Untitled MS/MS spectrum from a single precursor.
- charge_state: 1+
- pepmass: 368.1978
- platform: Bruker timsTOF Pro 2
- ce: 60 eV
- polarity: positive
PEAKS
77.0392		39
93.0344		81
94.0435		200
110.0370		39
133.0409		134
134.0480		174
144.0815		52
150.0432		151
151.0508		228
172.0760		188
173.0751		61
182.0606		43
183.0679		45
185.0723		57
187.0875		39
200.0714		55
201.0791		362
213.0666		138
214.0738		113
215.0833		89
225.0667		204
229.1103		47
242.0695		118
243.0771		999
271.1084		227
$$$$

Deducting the [M+H]+ adduct from the precursor gives 368.1978 - 1.0073 = 367.1905 Da.
The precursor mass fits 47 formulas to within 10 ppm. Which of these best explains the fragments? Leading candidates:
C14H25N9OS +0.7 ppm, 94%
C21H25N3O3 +2.5 ppm, 93%
C11H23F2N9O3 +3.6 ppm, 85%
C16H26ClN7O +4.9 ppm, 87%
C14H22FN9O2 +6.7 ppm, 81%
Result: C21H25N3O3 (+2.5 ppm, RDBE 11). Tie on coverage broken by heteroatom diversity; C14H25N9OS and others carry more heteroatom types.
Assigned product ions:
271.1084 C15H15N2O3+, loss of C6H11N
243.0771 C13H11N2O3+, loss of C8H15N
225.0667 C13H9N2O2+, loss of C8H17NO
201.0791 C12H11NO2+, loss of C9H15N2O
151.0508 C7H7N2O2+, loss of C14H19NO
Identification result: N-{[2-(4-ethoxyphenoxy)pyridin-4-yl]methyl}-3-azabicyclo[4.1.0]heptane-3-carboxamide (C21H25N3O3) with SMILES c1cc(Oc2cc(CNC(=O)N3CCC4CC4C3)ccn2)ccc1OCC.
